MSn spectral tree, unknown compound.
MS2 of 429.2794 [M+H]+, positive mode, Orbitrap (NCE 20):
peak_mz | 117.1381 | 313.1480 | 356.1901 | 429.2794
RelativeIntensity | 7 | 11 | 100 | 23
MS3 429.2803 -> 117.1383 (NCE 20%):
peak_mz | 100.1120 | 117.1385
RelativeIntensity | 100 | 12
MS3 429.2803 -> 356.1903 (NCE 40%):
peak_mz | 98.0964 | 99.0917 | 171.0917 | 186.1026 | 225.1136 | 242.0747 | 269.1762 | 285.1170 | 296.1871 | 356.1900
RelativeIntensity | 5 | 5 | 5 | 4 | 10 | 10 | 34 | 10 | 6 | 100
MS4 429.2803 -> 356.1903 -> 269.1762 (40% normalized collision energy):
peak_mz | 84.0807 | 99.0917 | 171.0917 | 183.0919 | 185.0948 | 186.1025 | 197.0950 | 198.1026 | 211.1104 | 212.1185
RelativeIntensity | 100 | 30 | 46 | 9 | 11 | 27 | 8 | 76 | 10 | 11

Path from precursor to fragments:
C23H37N6S+ -(C17H20N4S)-> C6H17N2+
C23H37N6S+ -(C4H11N)-> C19H26N5S+ -(C3H5NS)-> C16H21N4+
Write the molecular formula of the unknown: C23H36N6S
Structure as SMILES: CCN(CC)CCNC(=S)Nc1ccc2nc(N3CCN(CC)CC3)cc(C)c2c1
Assigned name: D-I03
